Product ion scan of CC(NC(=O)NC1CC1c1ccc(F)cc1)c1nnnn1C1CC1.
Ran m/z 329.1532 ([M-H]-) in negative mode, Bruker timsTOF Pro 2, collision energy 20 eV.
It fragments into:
pico 81.045 intens. 18
pico 97.042 intens. 5
pico 109.040 intens. 9
pico 122.073 intens. 13
pico 150.069 intens. 100
pico 176.049 intens. 13
pico 176.053 intens. 6
pico 178.073 intens. 31
pico 219.094 intens. 18
pico 286.136 intens. 9
pico 302.141 intens. 8
pico 329.155 intens. 8
CCS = 178.5
